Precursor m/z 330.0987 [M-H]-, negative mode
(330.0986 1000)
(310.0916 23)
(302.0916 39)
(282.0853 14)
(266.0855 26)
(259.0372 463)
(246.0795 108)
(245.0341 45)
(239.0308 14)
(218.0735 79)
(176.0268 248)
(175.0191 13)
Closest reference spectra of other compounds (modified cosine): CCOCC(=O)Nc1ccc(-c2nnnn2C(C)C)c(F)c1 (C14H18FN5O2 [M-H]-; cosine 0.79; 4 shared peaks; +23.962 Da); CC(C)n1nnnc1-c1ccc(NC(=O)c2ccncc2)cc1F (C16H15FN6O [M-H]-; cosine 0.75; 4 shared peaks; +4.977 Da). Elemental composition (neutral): C13H13F4N5O. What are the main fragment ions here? 246.0795 C11H9FN5O-. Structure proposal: CC(C)n1nnnc1-c1ccc(NC(=O)CC(F)(F)F)cc1F. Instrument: Bruker timsTOF Pro 2. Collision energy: 20 eV. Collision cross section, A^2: 172.7.
